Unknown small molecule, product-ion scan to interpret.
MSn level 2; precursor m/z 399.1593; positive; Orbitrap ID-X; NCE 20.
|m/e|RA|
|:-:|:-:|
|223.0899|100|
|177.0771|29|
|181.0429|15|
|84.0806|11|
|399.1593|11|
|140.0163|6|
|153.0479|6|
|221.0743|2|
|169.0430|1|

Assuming [M+H]+, what neutral mass results? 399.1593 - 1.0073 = 398.1520 Da.
Taking C19H22N6O2S from the 73 candidates at 5 ppm (-1.2 ppm error, RDBE 12).
Explained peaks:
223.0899 C11H15N2OS+, loss of C8H8N4O
181.0429 C8H9N2OS+, loss of C11H14N4O
177.0771 C8H9N4O+, loss of C11H14N2OS
153.0479 C7H9N2S+, loss of C12H14N4O2
140.0163 C6H6NOS+, loss of C13H17N5O
84.0806 C5H10N+, loss of C14H13N5O2S; tetrahydropyridinium (piperidine type)
Substructures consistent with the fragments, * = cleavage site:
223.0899 *C1CCN(C(=O)Cc2cnc(C)s2)CC1
177.0771 *Oc1ncc(-c2cnn(C)c2)cn1
140.0163 *C(=O)Cc1cnc(C)s1
84.0806 *C1CCN(*)CC1
Compound: c1c(-c2cnc(OC3CCN(C(=O)Cc4cnc(C)s4)CC3)nc2)cnn1C; Formula: C19H22N6O2S
